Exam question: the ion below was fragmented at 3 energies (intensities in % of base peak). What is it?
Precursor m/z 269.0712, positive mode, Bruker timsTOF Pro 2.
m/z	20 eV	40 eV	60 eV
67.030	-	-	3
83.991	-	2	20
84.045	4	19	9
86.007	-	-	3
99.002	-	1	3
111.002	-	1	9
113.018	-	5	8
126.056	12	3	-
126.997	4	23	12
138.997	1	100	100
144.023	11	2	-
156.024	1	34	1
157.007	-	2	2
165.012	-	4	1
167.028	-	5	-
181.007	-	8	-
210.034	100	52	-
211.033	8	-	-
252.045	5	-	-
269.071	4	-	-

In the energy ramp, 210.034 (C8H8N3O2S+) starts as the base peak and 138.997 (C5H3N2OS+) ends as it.
Which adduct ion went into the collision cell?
[M+H]+
Exercise: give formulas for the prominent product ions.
210.034 C8H8N3O2S+; 156.024 C5H6N3OS+; 144.023 C4H6N3OS+; 138.997 C5H3N2OS+; 126.997 C4H3N2OS+; 126.056 C6H8NO2+; 84.045 C4H6NO+; 83.991 C3H2NS+
Molecular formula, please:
C10H12N4O3S
SMILES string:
C1(C(=O)Nc2nc(C(N)=O)cs2)CN(C(C)=O)C1
